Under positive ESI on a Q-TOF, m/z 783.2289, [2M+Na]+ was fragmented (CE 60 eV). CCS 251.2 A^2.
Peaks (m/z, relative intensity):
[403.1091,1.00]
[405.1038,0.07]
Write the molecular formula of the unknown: C21H20N2O3S.
